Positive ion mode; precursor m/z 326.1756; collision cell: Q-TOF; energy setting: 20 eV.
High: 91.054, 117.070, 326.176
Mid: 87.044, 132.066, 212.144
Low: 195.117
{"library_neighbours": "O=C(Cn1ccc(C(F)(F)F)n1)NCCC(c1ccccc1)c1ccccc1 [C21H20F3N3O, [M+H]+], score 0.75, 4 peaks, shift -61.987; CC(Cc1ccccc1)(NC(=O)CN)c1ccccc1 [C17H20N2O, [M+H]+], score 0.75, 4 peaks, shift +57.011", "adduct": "[M+H]+", "formula": "C20H23NO3", "fragments": "212.144 C15H18N+; 132.066 C5H10NO3+; 117.070 C9H9+; 91.054 C7H7+; 87.044 C4H7O2+", "smiles": "O=C(NCC(Cc1ccccc1)c1ccccc1)C1COCCO1"}
